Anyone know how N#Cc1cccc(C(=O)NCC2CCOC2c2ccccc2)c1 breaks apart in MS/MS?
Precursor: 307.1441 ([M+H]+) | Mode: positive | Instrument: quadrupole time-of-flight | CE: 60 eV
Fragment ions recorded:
[(75.023 0.06);(91.054 0.16);(102.034 1.00);(115.054 0.17);(117.070 0.03);(127.054 0.15);(128.062 0.61);(130.032 0.51);(141.070 0.03)]
